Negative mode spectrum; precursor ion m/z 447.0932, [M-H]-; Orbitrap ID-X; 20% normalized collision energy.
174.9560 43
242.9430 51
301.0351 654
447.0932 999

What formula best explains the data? C21H20O11. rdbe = 12. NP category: Shikimates and Phenylpropanoids / Flavonoids / Flavonols. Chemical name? Vincetoxicoside B. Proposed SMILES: CC1OC(Oc2cc(O)c3c(=O)c(O)c(-c4ccc(O)c(O)c4)oc3c2)C(O)C(O)C1O. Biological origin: Hypericum japonicum, Arabidopsis thaliana.
